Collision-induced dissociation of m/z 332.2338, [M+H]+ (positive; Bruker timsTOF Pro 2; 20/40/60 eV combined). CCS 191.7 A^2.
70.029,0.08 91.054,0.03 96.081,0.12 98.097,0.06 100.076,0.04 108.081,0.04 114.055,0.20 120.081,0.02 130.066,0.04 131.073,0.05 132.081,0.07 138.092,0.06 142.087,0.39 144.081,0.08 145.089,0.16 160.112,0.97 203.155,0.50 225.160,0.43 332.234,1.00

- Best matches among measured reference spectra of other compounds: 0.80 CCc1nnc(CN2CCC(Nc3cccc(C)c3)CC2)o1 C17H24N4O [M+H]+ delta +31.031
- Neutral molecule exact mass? 331.2260
- Anyone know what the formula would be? C19H29N3O2
- Fragment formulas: 225.160 C12H21N2O2+; 203.155 C13H19N2+; 160.112 C11H14N+
- Predicted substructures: amide; tertiary amine; aniline nitrogen; benzene ring; piperidine; morpholine
- Best-matching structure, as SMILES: Cc1cccc(NC2CCN(CCC(=O)N3CCOCC3)CC2)c1
- Name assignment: 3-{4-[(3-methylphenyl)amino]piperidin-1-yl}-1-(morpholin-4-yl)propan-1-one
